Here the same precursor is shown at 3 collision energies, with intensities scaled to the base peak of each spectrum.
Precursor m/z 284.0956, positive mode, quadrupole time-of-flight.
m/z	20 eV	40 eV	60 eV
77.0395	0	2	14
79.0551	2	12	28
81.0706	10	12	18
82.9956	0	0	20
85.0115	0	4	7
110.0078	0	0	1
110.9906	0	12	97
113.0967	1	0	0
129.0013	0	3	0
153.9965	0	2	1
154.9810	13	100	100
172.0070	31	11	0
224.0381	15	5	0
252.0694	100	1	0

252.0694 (C12H14NO3S+) is most intense at low collision energy but is overtaken by 154.9810 (C6H3O3S+) at high collision energy.
Q: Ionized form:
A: [M+H]+
Q: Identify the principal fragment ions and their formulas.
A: 252.0694 C12H14NO3S+; 224.0381 C10H10NO3S+; 172.0070 C6H6NO3S+; 154.9810 C6H3O3S+; 110.9906 C5H3OS+; 82.9956 C4H3S+; 81.0706 C6H9+; 79.0551 C6H7+
Q: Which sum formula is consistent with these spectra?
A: C13H17NO4S
Q: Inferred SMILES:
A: COCCC1(NC(=O)c2ccc(C(=O)O)s2)CCC1
